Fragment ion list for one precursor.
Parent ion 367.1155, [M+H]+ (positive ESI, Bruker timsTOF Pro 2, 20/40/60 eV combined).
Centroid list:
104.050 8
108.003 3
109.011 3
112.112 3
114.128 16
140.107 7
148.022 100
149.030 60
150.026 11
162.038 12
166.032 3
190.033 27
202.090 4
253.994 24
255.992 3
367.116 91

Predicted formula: C17H22N2O3S2. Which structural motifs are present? amide, benzene ring, thiazole, long alkyl chain. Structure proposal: O=C(CS(=O)(=O)Cc1nc2ccccc2s1)N1CCCCCCC1. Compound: 1-(azocan-1-yl)-2-[(1,3-benzothiazol-2-yl)methanesulfonyl]ethan-1-one.
